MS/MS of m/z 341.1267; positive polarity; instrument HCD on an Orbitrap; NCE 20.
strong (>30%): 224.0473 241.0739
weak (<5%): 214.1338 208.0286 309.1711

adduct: [M+H]+
formula: C16H21ClN2O4
fragments: 241.0739 C11H14ClN2O2+, 224.0473 C11H11ClNO2+, 208.0286 C11H9ClO2+
smiles: CC(C)(C)OC(=O)NCCN1Cc2cc(Cl)ccc2OCC1=O
